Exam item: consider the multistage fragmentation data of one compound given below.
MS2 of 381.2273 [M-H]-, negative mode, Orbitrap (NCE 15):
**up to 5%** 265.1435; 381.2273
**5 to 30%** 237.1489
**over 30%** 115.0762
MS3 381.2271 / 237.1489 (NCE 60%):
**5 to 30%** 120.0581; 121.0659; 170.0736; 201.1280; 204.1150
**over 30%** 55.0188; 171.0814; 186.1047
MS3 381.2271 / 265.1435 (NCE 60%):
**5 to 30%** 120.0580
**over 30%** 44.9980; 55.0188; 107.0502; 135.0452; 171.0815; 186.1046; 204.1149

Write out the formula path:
C21H33O6-, minus C7H12O3 gives C14H21O3-
C21H33O6-, minus C6H12O2 gives C15H21O4-
{"formula": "C21H34O6", "smiles": "CCCCCC(=O)OC1C=C2COC(O)C2(O)C2(C)C(O)CCC(C)(C)C12", "name": "(1,9,9b-trihydroxy-6,6,9a-trimethyl-3,5,5a,7,8,9-hexahydro-1H-benzo[e][2]benzofuran-5-yl) hexanoate"}
